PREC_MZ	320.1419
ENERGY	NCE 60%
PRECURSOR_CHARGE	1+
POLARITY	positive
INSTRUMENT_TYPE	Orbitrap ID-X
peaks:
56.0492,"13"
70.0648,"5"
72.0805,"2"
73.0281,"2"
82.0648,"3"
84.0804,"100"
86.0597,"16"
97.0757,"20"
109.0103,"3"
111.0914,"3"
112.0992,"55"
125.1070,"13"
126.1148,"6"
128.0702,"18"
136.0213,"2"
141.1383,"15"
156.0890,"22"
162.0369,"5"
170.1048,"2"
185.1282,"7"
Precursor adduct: [M+H]+. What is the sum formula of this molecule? C16H21N3O2S. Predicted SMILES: CC(c1nc2ccccc2s1)N1CCN(CCC(=O)O)CC1.
